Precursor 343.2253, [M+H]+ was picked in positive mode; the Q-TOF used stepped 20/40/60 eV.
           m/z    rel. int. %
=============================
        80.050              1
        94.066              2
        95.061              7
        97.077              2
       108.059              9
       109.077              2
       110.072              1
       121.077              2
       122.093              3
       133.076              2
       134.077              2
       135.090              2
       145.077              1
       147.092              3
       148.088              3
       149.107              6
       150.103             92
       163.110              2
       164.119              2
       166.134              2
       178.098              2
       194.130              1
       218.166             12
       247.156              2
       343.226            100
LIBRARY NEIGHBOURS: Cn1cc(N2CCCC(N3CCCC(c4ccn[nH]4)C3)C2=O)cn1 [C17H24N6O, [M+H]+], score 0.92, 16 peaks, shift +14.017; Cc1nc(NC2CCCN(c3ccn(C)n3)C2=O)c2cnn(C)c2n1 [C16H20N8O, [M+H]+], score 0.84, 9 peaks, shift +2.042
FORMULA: C18H26N6O
FRAGMENTS: 218.166 C13H20N3+; 150.103 C8H12N3+; 108.059 C7H8O+
NAME: 3-(5-methyl-1H-pyrazol-3-yl)-1'-(1-methyl-1H-pyrazol-4-yl)-[1,3'-bipiperidin]-2'-one
SMILES: c1c(C2CCCN(C3CCCN(c4cnn(C)c4)C3=O)C2)n[nH]c1C
